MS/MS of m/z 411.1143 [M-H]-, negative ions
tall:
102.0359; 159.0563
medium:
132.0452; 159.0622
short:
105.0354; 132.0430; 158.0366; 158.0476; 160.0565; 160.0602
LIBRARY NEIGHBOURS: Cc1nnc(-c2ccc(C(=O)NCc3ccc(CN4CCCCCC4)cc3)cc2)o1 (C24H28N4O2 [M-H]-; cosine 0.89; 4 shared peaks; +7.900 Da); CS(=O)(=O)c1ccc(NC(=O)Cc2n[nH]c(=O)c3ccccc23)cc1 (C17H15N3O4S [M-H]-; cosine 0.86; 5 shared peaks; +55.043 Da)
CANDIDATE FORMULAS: C20H20N4O4S (+2.5 ppm), C18H28ClF2O2PS (+2.8 ppm), C23H17ClN6 (+3.0 ppm), C11H19F3N10S2 (+6.8 ppm), C9H21F4N8O2PS (+8.2 ppm); 208 CHNOPSFCl formulas within 10 ppm
FORMULA: C20H20N4O4S
NAME: 2-(4-oxo-3,4-dihydrophthalazin-1-yl)-N-[4-(pyrrolidine-1-sulfonyl)phenyl]acetamide
SMILES: O=C(Cc1n[nH]c(=O)c2ccccc12)Nc1ccc(S(=O)(=O)N2CCCC2)cc1
INSTRUMENT: Bruker timsTOF Pro 2
COLLISION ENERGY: 60 eV
CCS: 201.0
